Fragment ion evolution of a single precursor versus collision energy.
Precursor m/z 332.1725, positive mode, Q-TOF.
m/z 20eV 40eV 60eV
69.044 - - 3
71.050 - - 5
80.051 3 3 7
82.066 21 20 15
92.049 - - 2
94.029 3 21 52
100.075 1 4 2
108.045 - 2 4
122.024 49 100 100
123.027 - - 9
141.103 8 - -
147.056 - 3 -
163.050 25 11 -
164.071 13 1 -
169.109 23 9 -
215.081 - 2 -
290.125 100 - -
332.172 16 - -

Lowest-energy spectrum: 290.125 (C13H16N5O3+) on top. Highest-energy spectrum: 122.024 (C6H4NO2+) on top.
adduct	[M+H]+
fragments	290.125 C13H16N5O3+, 169.109 C7H13N4O+, 164.071 C9H10NO2+, 163.050 C8H7N2O2+, 122.024 C6H4NO2+, 94.029 C5H4NO+, 82.066 C5H8N+
formula	C16H21N5O3
smiles	CC(C)Oc1ncccc1C(=O)N1CCC(O)(Cn2ccnn2)C1
